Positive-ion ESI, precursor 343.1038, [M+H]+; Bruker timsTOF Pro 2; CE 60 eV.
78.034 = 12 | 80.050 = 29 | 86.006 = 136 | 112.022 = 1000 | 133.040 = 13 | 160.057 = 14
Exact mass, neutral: 342.0962. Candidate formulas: C14H16F2N4O2S (+0.9 ppm), C17H21ClFO2P (+3.9 ppm), C11H15ClF4N6 (-5.1 ppm), C9H19FN6O3S2 (+6.2 ppm), C12H24ClN2O3PS (+9.2 ppm); 92 CHNOPSFCl formulas within 10 ppm. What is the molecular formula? C14H16F2N4O2S. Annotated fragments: 112.022 C5H6NS+, 86.006 C3H4NS+. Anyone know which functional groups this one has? urea; pyridine; thiazole. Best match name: 1-{[2-(2,2-difluoroethoxy)pyridin-4-yl]methyl}-3-[1-(1,3-thiazol-2-yl)ethyl]urea. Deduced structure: CC(NC(=O)NCc1ccnc(OCC(F)F)c1)c1nccs1.
